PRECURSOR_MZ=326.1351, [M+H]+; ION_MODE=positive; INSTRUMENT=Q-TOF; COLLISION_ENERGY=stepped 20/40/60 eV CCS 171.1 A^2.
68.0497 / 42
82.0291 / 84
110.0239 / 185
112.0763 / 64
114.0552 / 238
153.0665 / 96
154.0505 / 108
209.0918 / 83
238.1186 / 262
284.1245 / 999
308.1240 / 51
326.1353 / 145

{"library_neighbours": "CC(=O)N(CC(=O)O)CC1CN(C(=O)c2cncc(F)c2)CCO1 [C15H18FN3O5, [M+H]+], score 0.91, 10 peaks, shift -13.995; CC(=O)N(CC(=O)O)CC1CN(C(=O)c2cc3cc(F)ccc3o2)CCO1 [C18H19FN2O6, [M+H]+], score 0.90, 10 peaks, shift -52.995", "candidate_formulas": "C14H19N3O6 (+1.3 ppm), C15H15N7O2 (-2.8 ppm), C12H16FN7O3 (-6.3 ppm), C11H23N3O6S (-9.0 ppm); 46 CHNOPSFCl formulas within 10 ppm", "formula": "C14H19N3O6", "precursor_ion": "C14H20N3O6+", "smiles": "CC(=O)N(CC(=O)O)CC1CN(C(=O)c2cc(C)no2)CCO1", "name": "2-(N-{[4-(3-methyl-1,2-oxazole-5-carbonyl)morpholin-2-yl]methyl}acetamido)acetic acid"}
